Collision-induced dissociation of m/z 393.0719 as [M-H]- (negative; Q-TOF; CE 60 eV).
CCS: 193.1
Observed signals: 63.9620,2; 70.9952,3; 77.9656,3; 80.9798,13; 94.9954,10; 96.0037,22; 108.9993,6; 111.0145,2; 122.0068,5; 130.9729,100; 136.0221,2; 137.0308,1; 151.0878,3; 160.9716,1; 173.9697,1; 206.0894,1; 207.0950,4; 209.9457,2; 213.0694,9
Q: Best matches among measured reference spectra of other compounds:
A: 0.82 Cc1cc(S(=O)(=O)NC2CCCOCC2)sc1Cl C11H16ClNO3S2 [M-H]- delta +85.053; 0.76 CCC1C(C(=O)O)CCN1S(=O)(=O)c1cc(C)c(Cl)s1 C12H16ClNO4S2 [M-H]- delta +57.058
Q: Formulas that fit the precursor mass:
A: C15H23ClN2O4S2 (+1.0 ppm), C10H15ClF4N6O4 (+3.1 ppm), C20H18Cl2F2N2 (-5.9 ppm), C18H19ClN2O4S (+9.6 ppm); 214 CHNOPSFCl formulas within 10 ppm
Q: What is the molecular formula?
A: C15H23ClN2O4S2
Q: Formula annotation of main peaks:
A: 130.9729 C5H4ClS-; 96.0037 C5H4S-; 94.9954 C5H3S-; 80.9798 C4HS-
Q: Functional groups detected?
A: sulfonamide; carbamate; piperidine; thiophene; aryl chloride
Q: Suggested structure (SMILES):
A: O=C(OCC)N1CCC(C(C)NS(=O)(=O)c2cc(C)c(Cl)s2)CC1
